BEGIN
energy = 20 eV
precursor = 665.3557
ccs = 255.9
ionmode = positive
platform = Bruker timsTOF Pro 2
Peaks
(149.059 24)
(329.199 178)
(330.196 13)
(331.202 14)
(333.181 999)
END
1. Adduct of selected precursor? [2M+H]+
2. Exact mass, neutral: 332.1736
3. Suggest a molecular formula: C18H24N2O4
4. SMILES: COc1cccc(C(=O)NC2CCC(=O)NC2C2CCCO2)c1C
